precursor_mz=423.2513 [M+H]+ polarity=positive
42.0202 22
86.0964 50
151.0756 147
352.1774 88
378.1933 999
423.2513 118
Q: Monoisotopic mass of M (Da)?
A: 422.2430
Q: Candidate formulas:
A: C16H35F4N4O2P (+1.5 ppm), C23H30N6O2 (+2.4 ppm), C23H38N2OS2 (+3.5 ppm), C19H35F5O4 (-3.6 ppm), C28H32F2O (+4.5 ppm); 39 CHNOPSFCl formulas within 5 ppm
Q: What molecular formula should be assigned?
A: C23H30N6O2
Q: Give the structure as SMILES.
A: COc1ccc(Cc2nc3c4c(C)c(C)n(CCCN(C)C)c4ncn3n2)cc1OC
Q: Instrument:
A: Orbitrap ID-X
Q: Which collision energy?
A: NCE 30%
